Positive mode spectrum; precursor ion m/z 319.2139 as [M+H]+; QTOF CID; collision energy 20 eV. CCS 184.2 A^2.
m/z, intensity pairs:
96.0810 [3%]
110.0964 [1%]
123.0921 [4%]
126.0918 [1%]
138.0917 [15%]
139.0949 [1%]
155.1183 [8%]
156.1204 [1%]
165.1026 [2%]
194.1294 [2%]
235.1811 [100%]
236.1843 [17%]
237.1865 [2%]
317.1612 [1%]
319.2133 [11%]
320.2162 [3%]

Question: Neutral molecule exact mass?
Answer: 318.2056
Question: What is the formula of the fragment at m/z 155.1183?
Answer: C8H15N2O+
Question: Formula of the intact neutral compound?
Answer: C17H26N4O2
Question: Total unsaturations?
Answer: 7
Question: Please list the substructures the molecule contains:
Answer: secondary amine
Question: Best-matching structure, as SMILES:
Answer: Cc1nc(C2(NCc3ncc(C(C)(C)C)o3)CCCCC2)no1
